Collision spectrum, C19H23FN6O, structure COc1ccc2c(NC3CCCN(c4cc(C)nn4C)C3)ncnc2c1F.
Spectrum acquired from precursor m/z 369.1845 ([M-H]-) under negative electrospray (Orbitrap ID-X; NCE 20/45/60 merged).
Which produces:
peak 110.072 6.7 <C5H8N3->;
peak 157.028 17.8;
peak 172.051 14.7 <C9H6N3O->;
peak 177.034 13.6;
peak 178.042 3.3 <C8H5FN3O->;
peak 189.047 6.6 <C10H6FN2O->;
peak 190.042 3.4 <C9H5FN3O->;
peak 192.057 14.0 <C9H7FN3O->;
peak 202.042 21.4 <C10H5FN3O->;
peak 216.058 19.5 <C11H7FN3O->;
peak 218.073 11.4 <C11H9FN3O->;
peak 230.073 9.8 <C12H9FN3O->;
peak 244.089 3.1 <C13H11FN3O->;
peak 353.153 4.9 <C18H18FN6O->;
peak 369.184 100.0 <C19H22FN6O->
